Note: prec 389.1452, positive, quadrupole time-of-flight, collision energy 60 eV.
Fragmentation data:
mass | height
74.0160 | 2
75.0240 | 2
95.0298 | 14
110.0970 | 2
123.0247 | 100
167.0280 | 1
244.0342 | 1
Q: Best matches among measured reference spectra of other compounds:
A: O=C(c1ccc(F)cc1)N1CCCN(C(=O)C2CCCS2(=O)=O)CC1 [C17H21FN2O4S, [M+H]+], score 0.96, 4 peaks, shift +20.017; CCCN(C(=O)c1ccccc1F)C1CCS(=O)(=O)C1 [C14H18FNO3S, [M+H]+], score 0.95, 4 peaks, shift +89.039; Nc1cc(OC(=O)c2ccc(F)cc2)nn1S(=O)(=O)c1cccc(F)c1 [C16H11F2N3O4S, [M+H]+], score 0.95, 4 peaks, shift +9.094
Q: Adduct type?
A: [M+H]+
Q: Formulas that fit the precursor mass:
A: C16H22F2N4O3S (-0.4 ppm), C19H21FN4O2S (+2.6 ppm), C17H25ClN2O6 (-5.6 ppm), C17H31Cl2FO2S (-6.9 ppm), C15H25Cl2F3N4 (-7.5 ppm); 131 CHNOPSFCl formulas within 10 ppm
Q: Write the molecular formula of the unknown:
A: C19H21FN4O2S
Q: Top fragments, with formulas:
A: 123.0247 C7H4FO+; 95.0298 C6H4F+
Q: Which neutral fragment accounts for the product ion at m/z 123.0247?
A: C12H18N4OS
Q: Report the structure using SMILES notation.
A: Fc1ccccc1C(=O)Nc1nc(CC(=O)NCCN2CC=CCC2)cs1
